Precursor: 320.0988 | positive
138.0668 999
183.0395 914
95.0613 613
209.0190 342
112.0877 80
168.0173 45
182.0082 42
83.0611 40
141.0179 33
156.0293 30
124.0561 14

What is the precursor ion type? [M+H]+
Molecular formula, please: C14H14FN5OS
What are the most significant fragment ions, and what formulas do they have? 209.0190 C9H6FN2OS+, 183.0395 C8H8FN2S+, 138.0668 C6H8N3O+
Anyone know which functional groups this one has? urea, benzene ring, pyrazole, thiazole, aryl fluoride
Structure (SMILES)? Cc1cc2sc(NC(=O)NCc3ccnn3C)nc2cc1F
Name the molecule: 3-(5-fluoro-6-methyl-1,3-benzothiazol-2-yl)-1-[(1-methyl-1H-pyrazol-5-yl)methyl]urea
Instrument: Bruker timsTOF Pro 2
Which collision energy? 40 eV
